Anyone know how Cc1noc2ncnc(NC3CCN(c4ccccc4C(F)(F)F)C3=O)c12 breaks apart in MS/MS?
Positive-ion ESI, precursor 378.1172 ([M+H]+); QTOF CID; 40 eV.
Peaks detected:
154.0469 (1.00), 174.0529 (0.52) C8H7F3N+, 177.0778 (0.44), 208.0578 (0.26), 180.0626 (0.18), 290.1035 (0.15) C16H12N5O+, 127.0361 (0.14), 318.0986 (0.14) C17H12N5O2+, 248.0825 (0.13), 150.0676 (0.12), 188.0508 (0.12) C11H7FNO+, 162.0673 (0.09)
Ion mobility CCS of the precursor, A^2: 181.0
